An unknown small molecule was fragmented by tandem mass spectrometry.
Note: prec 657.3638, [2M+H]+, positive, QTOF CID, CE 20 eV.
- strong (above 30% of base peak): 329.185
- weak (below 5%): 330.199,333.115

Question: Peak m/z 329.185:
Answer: C19H25N2O3+
Question: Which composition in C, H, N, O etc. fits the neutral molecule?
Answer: C19H24N2O3
Question: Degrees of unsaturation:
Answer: 9
Question: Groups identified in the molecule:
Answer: ester; amide; benzene ring; indole; piperidine
Question: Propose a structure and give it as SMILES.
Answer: CCOC(=O)C1CCN(C(=O)CCc2c[nH]c3ccccc23)CC1
